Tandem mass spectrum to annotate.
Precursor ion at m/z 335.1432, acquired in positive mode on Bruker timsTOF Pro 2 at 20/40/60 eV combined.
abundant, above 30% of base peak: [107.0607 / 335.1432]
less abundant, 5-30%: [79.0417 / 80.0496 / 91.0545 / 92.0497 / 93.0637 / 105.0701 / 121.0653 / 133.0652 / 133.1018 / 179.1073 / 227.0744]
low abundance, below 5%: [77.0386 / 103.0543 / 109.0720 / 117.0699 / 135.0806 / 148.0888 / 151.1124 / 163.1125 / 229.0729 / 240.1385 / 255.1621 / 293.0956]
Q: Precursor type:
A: [M+H]+
Q: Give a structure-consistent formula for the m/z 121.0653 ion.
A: C8H9O+
Q: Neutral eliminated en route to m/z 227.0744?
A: C6H8N2
Q: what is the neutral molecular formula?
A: C17H22N2O3S
Q: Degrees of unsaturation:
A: 8
Q: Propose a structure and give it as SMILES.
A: COc1cc(C)c(C(C)C)cc1S(=O)(=O)NCc1cccnc1
Q: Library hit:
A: 2-methoxy-4-methyl-5-(propan-2-yl)-N-[(pyridin-3-yl)methyl]benzene-1-sulfonamide
